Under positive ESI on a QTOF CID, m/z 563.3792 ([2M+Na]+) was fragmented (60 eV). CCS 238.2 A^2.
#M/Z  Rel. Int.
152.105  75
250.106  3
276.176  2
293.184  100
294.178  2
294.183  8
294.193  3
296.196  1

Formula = C14H26N2O3
Fragments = 293.184 C14H26N2NaO3+; 152.105 C7H15NNaO+
Groups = alcohol, urea
Smiles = CC(C)(O)CN(C(=O)NC1CCCOCC1)C1CC1
Name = 3-cyclopropyl-3-(2-hydroxy-2-methylpropyl)-1-(oxepan-4-yl)urea
